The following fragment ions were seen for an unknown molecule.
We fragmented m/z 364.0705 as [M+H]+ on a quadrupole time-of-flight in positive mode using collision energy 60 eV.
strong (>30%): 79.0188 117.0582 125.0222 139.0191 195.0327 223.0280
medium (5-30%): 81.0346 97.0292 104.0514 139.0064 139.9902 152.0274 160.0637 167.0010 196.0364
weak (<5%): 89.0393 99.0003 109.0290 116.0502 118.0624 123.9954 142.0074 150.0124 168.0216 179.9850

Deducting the [M+H]+ adduct from the precursor gives 364.0705 - 1.0073 = 363.0632 Da.
121 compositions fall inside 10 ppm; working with C16H14ClN3O5 (+2.8 ppm; RDBE 11).
Explaining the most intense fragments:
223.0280 C10H8ClN2O2+, loss of C6H7NO3
195.0327 C9H8ClN2O+, loss of C7H7NO4
139.0064 C6H4ClN2+, loss of C10H11NO5
125.0222 C6H5O3+, loss of C10H10ClN3O2
117.0582 C8H7N+, loss of C8H8ClN2O5
97.0292 C5H5O2+, loss of C11H10ClN3O3
79.0188 C5H3O+, loss of C11H12ClN3O4
Substructures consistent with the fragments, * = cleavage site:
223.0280 *C(=O)c1cc(N2CCNC2=O)ccc1Cl
195.0327 *c1cc(N2CCNC2=O)ccc1Cl
125.0222 *Cc1ccc(C(=O)O)o1
97.0292 *C(=O)c1ccc(*)o1
With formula C16H14ClN3O5, the structure that explains the spectrum is O=C(O)c1ccc(CNC(=O)c2cc(N3CCNC3=O)ccc2Cl)o1.
